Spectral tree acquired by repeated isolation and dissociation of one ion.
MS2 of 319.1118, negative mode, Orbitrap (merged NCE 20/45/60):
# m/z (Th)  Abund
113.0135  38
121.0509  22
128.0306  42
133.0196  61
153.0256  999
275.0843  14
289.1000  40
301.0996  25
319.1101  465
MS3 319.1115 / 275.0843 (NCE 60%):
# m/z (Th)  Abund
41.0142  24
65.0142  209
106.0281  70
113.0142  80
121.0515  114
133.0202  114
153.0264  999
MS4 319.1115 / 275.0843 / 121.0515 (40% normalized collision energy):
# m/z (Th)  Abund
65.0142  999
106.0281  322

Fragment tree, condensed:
C14H13F2N6O-, minus C2H4O gives C12H9F2N6-
Adduct: [M-H]-
Formula: C14H14F2N6O
Smiles: Cn1ncc2c(NCCO)nc(Nc3ccc(F)c(F)c3)nc21
